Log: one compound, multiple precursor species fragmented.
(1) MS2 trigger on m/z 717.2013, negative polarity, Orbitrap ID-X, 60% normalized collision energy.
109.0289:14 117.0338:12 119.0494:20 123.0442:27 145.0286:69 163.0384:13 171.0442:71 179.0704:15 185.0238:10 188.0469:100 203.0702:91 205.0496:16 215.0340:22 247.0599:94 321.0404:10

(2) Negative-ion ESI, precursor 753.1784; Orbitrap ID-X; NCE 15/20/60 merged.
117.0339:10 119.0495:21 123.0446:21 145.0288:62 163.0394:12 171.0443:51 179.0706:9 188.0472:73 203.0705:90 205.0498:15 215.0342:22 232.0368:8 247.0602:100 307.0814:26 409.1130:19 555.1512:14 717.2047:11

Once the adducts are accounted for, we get 718.2086 from 717.2013 as [M-H]-; 718.2090 from 753.1784 as [M+Cl]-.
{"formula": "C34H38O17", "fragments": "from the [M-H]- precursor, 247.0599 C13H11O5-, 203.0702 C12H11O3-, 188.0469 C11H8O3-, 171.0442 C11H7O2-, 145.0286 C9H5O2-", "class": "Organic oxygen compounds > Organooxygen compounds", "smiles": "COc1cc(-c2c(C)cc(OC3OC(CO)C(O)C(O)C3O)cc2OC2OC(CO)C(O)C(O)C2OC(=O)C=Cc2ccc(O)cc2)oc(=O)c1", "name": "Aloenin B"}
